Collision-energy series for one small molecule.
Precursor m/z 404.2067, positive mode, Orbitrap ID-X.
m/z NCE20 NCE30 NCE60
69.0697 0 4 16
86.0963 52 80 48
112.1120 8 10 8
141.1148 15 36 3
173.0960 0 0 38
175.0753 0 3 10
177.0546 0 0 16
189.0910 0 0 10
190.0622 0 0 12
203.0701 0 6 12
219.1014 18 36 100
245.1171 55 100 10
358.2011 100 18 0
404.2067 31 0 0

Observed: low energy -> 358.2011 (C21H28NO4+) base peak; high energy -> 219.1014 (C13H15O3+) base peak.
1. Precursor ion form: [M+H]+
2. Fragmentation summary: 358.2011 C21H28NO4+, 245.1171 C15H17O3+, 219.1014 C13H15O3+, 203.0701 C12H11O3+, 190.0622 C11H10O3+, 189.0910 C12H13O2+, 177.0546 C10H9O3+, 175.0753 C11H11O2+
3. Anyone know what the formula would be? C22H29NO6
4. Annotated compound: EiM07-16925
5. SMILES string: CCCc1cc(=O)oc2c(C)c(OC(C)C(=O)NC(C(=O)O)C(C)CC)ccc12
